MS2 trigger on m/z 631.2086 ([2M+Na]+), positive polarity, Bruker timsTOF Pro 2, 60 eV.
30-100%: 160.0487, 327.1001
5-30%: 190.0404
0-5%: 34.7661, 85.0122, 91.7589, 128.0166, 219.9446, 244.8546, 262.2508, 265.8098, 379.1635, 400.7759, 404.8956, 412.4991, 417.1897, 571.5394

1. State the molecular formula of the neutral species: C15H17ClN4O
2. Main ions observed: 160.0487 C6H7N3NaO+
3. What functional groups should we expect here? urea, benzene ring, pyrazole, aryl chloride
4. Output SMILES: Cc1cc(NC(=O)N2CCc3ccc(Cl)cc3C2)nn1C
